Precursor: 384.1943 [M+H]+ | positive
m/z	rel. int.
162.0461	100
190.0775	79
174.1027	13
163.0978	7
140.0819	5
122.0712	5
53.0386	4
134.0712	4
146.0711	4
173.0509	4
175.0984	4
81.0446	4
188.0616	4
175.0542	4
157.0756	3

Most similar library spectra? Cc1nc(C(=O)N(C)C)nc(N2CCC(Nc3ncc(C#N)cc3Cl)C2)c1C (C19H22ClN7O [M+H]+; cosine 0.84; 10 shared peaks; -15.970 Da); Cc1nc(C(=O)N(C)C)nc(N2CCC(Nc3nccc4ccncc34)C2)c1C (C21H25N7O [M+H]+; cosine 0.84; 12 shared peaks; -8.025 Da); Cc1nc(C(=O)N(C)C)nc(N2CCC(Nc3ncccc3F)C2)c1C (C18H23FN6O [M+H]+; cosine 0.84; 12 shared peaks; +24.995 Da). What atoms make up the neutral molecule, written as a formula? C19H22FN7O. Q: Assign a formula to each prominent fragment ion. 190.0775 C10H9FN3+, 174.1027 C10H12N3+, 163.0978 C8H11N4+, 162.0461 C8H5FN3+, 146.0711 C8H8N3+, 134.0712 C7H8N3+, 122.0712 C6H8N3+, 53.0386 C4H5+. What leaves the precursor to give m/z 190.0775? C9H14N4O. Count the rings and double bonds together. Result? 12. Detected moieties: amide, nitrile, pyridine, pyrrolidine, pyrimidine, aryl fluoride. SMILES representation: Cc1nc(C(=O)N(C)C)nc(N2CCC(Nc3ncc(C#N)cc3F)C2)c1C. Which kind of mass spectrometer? Orbitrap ID-X. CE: 60% (normalized).
